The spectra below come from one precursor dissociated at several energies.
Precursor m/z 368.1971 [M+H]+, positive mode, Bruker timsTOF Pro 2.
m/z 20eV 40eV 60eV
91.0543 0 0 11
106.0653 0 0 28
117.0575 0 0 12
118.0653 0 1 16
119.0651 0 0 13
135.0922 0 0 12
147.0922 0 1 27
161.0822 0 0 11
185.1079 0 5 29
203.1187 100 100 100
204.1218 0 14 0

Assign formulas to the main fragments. 203.1187 C12H15N2O+; 185.1079 C12H13N2+; 161.0822 C10H11NO+; 147.0922 C9H11N2+; 135.0922 C8H11N2+; 118.0653 C8H8N+; 117.0575 C8H7N+; 106.0653 C7H8N+
What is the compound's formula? C21H25N3O3
Please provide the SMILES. CCOc1ccccc1NC(=O)C(C)Nc1cccc(N2CCCC2=O)c1
